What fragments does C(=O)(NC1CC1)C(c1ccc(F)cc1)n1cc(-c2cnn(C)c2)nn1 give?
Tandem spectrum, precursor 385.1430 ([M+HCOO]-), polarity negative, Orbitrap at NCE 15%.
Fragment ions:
44.9977 / 5 | 105.0454 / 4 | 132.0562 / 12 | 228.0936 / 100 | 256.0998 / 67 | 300.0897 / 2
339.1371 / 99
